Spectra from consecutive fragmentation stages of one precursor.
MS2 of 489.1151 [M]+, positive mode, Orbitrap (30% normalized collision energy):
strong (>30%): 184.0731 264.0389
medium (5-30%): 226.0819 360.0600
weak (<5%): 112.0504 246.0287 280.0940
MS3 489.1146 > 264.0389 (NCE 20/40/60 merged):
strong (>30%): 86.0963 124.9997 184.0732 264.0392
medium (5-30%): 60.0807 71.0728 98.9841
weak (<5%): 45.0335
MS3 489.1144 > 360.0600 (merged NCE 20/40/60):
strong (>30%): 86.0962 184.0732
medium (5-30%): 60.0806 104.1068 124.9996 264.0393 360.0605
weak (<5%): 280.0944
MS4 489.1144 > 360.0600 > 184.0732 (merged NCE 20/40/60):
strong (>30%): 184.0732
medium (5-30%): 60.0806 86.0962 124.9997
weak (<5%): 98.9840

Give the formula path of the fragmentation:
C14H27N4O11P2+ -(C9H11N3O4)-> C5H16NO7P2+
C14H27N4O11P2+ -(C4H7N3O2)-> C10H20NO9P2+ -(C5H5O5P)-> C5H15NO4P+
Formula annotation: C14H27N4O11P2+. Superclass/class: Nucleosides, nucleotides, and analogues > Pyrimidine nucleotides > Pyrimidine ribonucleotides. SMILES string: C[N+](C)(C)CCOP(=O)(O)OP(=O)(O)OCC1OC(n2ccc(N)nc2=O)C(O)C1O. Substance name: CDP-choline.
